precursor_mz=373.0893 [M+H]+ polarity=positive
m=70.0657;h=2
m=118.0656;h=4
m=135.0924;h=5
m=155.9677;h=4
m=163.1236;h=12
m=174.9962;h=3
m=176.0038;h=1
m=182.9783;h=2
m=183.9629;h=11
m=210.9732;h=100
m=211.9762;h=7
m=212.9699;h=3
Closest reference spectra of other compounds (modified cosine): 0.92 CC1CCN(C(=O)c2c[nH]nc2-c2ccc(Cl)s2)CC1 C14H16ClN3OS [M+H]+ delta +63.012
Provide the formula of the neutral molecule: C18H17ClN4OS
Note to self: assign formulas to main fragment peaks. 210.9732 C8H4ClN2OS+; 163.1236 C10H15N2+; 135.0924 C8H11N2+; 118.0656 C8H8N+
Ring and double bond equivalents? 12
Moieties: amide, aniline nitrogen, benzene ring, pyrrolidine, thiophene, pyrazole, aryl chloride
Compound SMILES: O=C(c1c[nH]nc1-c1ccc(Cl)s1)N1CCC(Nc2ccccc2)C1
Which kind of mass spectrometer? Bruker timsTOF Pro 2
Energy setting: 40 eV
Collision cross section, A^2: 184.9
